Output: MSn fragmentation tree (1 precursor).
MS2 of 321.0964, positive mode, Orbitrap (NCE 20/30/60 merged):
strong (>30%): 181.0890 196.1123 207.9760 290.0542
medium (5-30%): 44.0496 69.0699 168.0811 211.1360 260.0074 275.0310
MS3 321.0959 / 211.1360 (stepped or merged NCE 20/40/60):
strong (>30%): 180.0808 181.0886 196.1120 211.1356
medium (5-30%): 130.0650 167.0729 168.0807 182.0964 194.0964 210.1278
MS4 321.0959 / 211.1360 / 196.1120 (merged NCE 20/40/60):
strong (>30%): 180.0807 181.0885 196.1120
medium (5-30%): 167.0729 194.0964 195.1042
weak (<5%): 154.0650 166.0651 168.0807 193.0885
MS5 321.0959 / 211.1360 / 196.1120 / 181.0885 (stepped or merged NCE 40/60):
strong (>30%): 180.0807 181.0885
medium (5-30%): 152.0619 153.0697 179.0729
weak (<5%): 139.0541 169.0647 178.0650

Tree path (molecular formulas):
C16H22BrN2+, minus CH5BrN gives C15H17N+, minus CH3 gives C14H14N+, minus CH3 gives C13H11N+
{"adduct": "[M+H]+", "formula": "C16H21BrN2", "smiles": "N(C)CCc1c(C(C)(C)C=C)[nH]c2cc(Br)ccc12", "name": "desformylflustrabromine", "main_genus": "Flustra"}
